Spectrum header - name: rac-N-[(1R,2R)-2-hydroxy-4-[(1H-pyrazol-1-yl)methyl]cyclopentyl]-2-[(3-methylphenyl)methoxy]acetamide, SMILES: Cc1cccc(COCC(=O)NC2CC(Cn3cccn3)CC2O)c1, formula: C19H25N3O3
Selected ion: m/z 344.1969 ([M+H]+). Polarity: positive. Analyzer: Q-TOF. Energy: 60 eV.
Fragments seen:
77.039 / 0.27; 79.054 / 0.25; 96.082 / 0.06; 103.055 / 0.12; 105.070 / 1.00
Collision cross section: 183.9
